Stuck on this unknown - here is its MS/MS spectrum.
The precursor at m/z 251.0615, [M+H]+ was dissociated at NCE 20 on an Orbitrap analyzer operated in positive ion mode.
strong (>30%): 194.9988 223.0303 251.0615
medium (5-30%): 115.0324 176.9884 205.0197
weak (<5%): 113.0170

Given [M+H]+, one obtains M = 251.0615 - 1.0073 = 250.0542 Da.
Elemental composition C8H15N2O3PS (+0.5 ppm, RDBE 3), picked from 12 formulas within 5 ppm.
Main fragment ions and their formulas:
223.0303 C6H12N2O3PS+, loss of ethylene (C2H4)
205.0197 C6H10N2O2PS+, loss of ethanol (C2H6O)
194.9988 C4H8N2O3PS+, loss of C4H8
176.9884 C4H6N2O2PS+, loss of C4H10O
115.0324 C4H7N2S+, loss of C4H9O3P
113.0170 C4H5N2S+, loss of C4H11O3P
Substructure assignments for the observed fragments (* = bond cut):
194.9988 *OP(=O)(Cc1csc(N)n1)O*
115.0324 *Cc1csc(N)n1
113.0170 *Cc1csc(N)n1
Correct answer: CCOP(=O)(Cc1csc(N)n1)OCC with formula C8H15N2O3PS
